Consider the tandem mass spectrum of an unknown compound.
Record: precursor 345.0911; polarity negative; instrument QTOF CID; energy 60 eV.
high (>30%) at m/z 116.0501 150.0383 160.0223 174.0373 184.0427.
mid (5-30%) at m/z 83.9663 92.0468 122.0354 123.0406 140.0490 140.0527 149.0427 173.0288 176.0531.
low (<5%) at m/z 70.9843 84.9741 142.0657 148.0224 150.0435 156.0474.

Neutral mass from [M-H]-: 345.0911 + 1.0073 = 346.0984 Da.
Elemental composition C17H18N2O4S (-1.0 ppm, RDBE 10), picked from 96 formulas within 10 ppm.
What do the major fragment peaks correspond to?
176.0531 C10H10NS-, loss of C7H7NO4
174.0373 C10H8NS-, loss of C7H9NO4
160.0223 C9H6NS-, loss of C8H11NO4
Which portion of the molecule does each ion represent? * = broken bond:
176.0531 *c1csc(-c2ccccc2C)n1
174.0373 *c1csc(-c2ccccc2C)n1
160.0223 *c1csc(-c2ccccc2*)n1
The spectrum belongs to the C17H18N2O4S compound Cc1ccccc1-c1nc(C(=O)NC2(C(=O)O)CCOCC2)cs1.
